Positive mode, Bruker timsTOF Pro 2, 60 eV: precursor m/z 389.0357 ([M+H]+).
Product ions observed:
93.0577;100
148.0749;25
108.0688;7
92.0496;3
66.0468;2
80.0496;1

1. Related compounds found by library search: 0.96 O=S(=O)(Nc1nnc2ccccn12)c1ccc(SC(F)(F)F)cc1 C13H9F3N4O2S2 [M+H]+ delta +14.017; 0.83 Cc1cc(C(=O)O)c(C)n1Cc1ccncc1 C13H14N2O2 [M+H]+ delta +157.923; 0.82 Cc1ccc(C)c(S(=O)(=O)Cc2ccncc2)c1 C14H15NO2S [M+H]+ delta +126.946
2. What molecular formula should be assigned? C14H11F3N4O2S2
3. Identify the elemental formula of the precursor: C14H12F3N4O2S2+
4. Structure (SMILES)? Cc1ccn2c(NS(=O)(=O)c3ccc(SC(F)(F)F)cc3)nnc2c1
